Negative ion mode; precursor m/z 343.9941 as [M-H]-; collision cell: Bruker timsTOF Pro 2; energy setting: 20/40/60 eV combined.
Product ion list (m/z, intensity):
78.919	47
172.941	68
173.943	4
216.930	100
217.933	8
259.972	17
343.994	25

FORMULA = C13H13BrFNO4
FRAGMENTS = 259.972 C9H8BrFNO2-, 172.941 C6H3BrF-, 78.919 Br-
RDBE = 7
SMILES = O=C(O)CC1CN(C(=O)c2ccc(Br)c(F)c2)CCO1
NAME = 2-[4-(4-bromo-3-fluorobenzoyl)morpholin-2-yl]acetic acid
